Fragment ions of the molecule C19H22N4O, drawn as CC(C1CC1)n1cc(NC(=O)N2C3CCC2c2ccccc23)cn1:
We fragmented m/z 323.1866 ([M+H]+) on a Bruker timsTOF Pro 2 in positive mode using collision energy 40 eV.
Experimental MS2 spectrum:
strong (>30%): 110.035 [C4H4N3O+] 129.070 [C10H9+]
medium (5-30%): 69.070 [C5H9+] 82.040 [C3H4N3+] 84.056 [C3H6N3+] 127.062
weak (<5%): 122.035 178.098 [C9H12N3O+]
